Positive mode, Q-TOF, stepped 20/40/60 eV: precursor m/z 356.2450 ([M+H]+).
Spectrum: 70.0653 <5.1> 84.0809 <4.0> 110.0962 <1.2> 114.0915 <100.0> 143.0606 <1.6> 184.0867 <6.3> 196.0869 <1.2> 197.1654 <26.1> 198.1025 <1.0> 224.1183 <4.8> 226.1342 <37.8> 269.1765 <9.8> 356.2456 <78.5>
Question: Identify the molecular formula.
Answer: C20H29N5O
Question: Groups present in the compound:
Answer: tertiary amine, aniline nitrogen, benzene ring, piperidine, morpholine, pyrimidine
Question: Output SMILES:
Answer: Cc1ccc2ncnc(NC3CCCN(CCN4CCOCC4)C3)c2c1
Question: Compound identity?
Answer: 6-methyl-N-{1-[2-(morpholin-4-yl)ethyl]piperidin-3-yl}quinazolin-4-amine
